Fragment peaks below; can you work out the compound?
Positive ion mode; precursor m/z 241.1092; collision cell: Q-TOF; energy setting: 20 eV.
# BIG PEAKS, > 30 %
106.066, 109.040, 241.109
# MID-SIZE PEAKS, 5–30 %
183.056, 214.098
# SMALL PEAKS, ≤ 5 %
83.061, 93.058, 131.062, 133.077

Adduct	[M+H]+
Formula	C13H12N4O
Smiles	Cc1[nH]ncc1C(=O)Nc1ccc(CC#N)cc1
